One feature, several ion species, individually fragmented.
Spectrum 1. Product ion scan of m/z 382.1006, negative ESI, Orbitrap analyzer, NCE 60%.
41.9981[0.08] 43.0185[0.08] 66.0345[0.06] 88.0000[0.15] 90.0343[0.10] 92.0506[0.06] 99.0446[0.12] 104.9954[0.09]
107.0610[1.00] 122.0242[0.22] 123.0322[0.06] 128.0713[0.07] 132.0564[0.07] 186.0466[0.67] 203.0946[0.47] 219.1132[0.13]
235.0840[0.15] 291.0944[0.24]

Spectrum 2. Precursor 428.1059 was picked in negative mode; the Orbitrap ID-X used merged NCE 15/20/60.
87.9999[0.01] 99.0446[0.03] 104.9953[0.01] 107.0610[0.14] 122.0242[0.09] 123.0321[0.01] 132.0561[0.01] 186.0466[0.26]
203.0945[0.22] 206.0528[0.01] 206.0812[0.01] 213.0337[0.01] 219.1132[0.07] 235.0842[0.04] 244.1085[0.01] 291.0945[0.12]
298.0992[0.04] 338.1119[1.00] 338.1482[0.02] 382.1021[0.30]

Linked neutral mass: 383.1079 from 382.1006 as [M-H]-; 383.1077 from 428.1059 as [M+HCOO]-
{"formula": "C17H16F3N3O4", "fragments": "from the [M-H]- precursor, 203.0946 C12H13NO2-, 99.0446 C5H7O2-, 90.0343 C6H4N-, 43.0185 C2H3O-, 41.9981 CNO-", "smiles": "O=C(O)c1cnn(-c2cccc(NC(=O)C3CCCOC3)c2)c1C(F)(F)F"}
